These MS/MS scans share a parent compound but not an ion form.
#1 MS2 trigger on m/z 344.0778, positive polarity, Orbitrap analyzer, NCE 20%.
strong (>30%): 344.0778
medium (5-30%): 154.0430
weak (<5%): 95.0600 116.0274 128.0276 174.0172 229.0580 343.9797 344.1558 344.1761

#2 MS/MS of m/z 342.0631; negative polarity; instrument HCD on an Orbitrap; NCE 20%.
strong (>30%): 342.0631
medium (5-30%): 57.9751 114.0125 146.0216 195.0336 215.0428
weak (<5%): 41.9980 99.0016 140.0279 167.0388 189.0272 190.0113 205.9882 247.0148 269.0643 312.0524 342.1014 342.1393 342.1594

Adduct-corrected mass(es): 343.0705 from 344.0778 as [M+H]+, 343.0704 from 342.0631 as [M-H]-.
FORMULA	C13H12F3N5OS
FRAGMENTS	from the [M+H]+ precursor, 154.0430 C6H8N3S+
SMILES	Cc1nnc(N2CC(NC(=O)c3ccc(C(F)(F)F)nc3)C2)s1
